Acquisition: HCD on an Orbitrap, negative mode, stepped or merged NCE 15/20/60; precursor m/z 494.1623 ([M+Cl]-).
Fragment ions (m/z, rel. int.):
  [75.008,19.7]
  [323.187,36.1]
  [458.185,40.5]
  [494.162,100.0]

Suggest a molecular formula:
C22H29N5O4S
Deduce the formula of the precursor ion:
C22H29ClN5O4S-
Which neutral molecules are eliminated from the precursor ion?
ClH (hydrogen chloride) to 458.185
Translate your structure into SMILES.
CCNC(=O)Nc1ccc(-c2nc(N3CCOCC3C)c3c(n2)C(C)(C)S(=O)(=O)C3)cc1
